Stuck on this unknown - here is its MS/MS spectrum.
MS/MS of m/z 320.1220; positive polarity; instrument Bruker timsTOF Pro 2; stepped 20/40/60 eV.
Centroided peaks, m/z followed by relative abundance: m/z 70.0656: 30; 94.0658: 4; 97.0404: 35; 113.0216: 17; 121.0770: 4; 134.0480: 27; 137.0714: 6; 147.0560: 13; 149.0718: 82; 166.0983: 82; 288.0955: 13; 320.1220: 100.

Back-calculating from [M+H]+, 320.1220 - 1.0073 yields a neutral mass of 319.1147 Da.
Formula: C13H16F3N3O3, +1.1 ppm, RDBE 6 (one of 48 candidates at 10 ppm).
Breaking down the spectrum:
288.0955 C12H13F3N3O2+, loss of methanol (CH4O)
137.0714 C7H9N2O+, loss of C6H8F3NO2
134.0480 C7H6N2O+, loss of C6H11F3NO2
113.0216 C3H4F3O+, loss of C10H13N3O2
70.0656 C4H8N+, loss of C9H9F3N2O3; pyrrolinium (proline/pyrrolidine immonium)
Fragment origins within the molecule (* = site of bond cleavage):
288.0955 *C(CC(=O)N1CCCC1c1ccc(O)nn1)C(F)(F)F
137.0714 *CCC(*)c1ccc(O)nn1
134.0480 *CCC(*)c1ccc(O)nn1
113.0216 *C(OC)C(F)(F)F
We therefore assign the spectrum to COC(CC(=O)N1CCCC1c1ccc(O)nn1)C(F)(F)F, a compound of formula C13H16F3N3O3.
